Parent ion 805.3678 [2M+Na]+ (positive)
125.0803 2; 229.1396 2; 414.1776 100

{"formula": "C23H25N3O3", "instrument": "Bruker timsTOF Pro 2", "collision_energy": "40 eV", "ccs": "282.2"}
